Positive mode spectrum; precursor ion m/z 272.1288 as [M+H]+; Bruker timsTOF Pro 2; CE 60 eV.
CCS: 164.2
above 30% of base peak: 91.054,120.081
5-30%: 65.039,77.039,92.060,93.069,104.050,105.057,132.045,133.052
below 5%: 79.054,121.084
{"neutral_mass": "271.1208", "precursor_ion": "C16H18NO3+", "fragments": "120.081 C8H10N+, 104.050 C7H6N+, 93.069 C7H9+, 91.054 C7H7+, 77.039 C6H5+", "diagnostic_ions": "77.039 = phenyl", "formula": "C16H17NO3", "rdbe": "9", "groups": "methoxy, carbamate, benzene ring", "smiles": "COc1ccc(OC(=O)N(C)c2ccc(C)cc2)cc1"}
